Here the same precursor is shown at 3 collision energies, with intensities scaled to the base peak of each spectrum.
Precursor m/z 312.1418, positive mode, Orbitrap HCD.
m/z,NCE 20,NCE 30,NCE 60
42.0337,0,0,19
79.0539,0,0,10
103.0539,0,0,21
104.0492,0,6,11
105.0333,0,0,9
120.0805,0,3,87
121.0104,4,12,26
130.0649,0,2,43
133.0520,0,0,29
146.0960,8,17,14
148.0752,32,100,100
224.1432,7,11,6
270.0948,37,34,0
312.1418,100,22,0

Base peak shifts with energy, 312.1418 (C19H22NOS+) first, then 148.0752 (C9H10NO+) at the top of the ramp.
Which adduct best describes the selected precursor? [M+H]+. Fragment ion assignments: 270.0948 C16H16NOS+; 224.1432 C16H18N+; 148.0752 C9H10NO+; 146.0960 C10H12N+; 133.0520 C8H7NO+; 130.0649 C9H8N+; 121.0104 C7H5S+; 120.0805 C8H10N+. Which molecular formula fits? C19H21NOS. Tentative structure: CC1SC(c2ccccc2)N(c2ccc(C(C)C)cc2)C1=O. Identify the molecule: 3-(4-isopropylphenyl)-5-methyl-2-phenyl-1,3-thiazolidin-4-one.
